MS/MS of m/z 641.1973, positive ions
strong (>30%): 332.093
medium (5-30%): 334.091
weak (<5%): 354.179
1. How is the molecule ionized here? [2M+Na]+
2. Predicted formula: C15H19NO4S
3. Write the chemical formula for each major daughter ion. 332.093 C15H19NNaO4S+
4. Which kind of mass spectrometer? Bruker timsTOF Pro 2
5. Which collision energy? 20 eV
6. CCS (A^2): 247.0
